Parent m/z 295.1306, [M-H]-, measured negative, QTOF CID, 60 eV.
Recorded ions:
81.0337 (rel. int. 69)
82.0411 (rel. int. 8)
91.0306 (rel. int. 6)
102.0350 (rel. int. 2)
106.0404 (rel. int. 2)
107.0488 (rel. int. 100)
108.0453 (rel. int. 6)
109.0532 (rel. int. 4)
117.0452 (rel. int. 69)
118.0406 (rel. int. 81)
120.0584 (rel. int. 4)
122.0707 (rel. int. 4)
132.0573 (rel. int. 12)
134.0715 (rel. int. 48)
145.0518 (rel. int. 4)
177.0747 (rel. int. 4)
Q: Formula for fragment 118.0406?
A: C6H4N3-
Q: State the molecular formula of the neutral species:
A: C15H16N6O
Q: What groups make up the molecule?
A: amide; pyridine; piperidine; imidazole
Q: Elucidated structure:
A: O=C(c1cn2ccccc2n1)N1CCCCC1c1nc[nH]n1
